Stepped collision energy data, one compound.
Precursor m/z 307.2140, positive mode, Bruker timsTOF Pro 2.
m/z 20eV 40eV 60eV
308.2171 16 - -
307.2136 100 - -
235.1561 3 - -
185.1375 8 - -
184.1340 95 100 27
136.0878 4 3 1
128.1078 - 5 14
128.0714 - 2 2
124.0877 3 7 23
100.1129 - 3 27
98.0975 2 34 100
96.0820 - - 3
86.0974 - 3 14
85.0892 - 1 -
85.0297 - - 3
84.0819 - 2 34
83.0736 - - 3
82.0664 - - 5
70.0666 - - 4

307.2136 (C16H27N4O2+) dominates at low energy and 98.0975 (C6H12N+) at high energy.
adduct	[M+H]+
fragments	184.1340 C10H18NO2+, 128.1078 C7H14NO+, 124.0877 C6H10N3+, 100.1129 C6H14N+, 98.0975 C6H12N+, 86.0974 C5H12N+, 84.0819 C5H10N+
formula	C16H26N4O2
smiles	Cn1c(CN2CC(C)(C)OC3(CCOC3)C2)nnc1C1CC1
